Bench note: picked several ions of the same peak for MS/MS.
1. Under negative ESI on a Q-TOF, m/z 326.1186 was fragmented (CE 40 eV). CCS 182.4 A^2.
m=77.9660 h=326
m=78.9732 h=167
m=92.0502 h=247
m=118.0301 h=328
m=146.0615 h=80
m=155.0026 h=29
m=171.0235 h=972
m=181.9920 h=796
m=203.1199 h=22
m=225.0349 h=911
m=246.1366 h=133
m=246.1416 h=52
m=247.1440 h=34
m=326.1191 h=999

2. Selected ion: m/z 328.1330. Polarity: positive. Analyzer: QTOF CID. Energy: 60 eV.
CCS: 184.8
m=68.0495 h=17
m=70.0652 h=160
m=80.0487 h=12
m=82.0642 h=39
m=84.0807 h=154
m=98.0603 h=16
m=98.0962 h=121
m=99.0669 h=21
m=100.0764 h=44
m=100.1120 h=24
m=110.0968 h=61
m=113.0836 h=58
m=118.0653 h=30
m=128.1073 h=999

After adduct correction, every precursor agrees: 327.1259 from 326.1186 as [M-H]-, 327.1257 from 328.1330 as [M+H]+.
formula	C14H21N3O4S
fragments	from the [M+H]+ precursor, 128.1073 C7H14NO+; 110.0968 C7H12N+; 98.0962 C6H12N+; 84.0807 C5H10N+; 70.0652 C4H8N+
name	2-(2-methylmorpholin-4-yl)-N-(4-sulfamoylphenyl)propanamide
smiles	CC1CN(C(C)C(=O)Nc2ccc(S(N)(=O)=O)cc2)CCO1
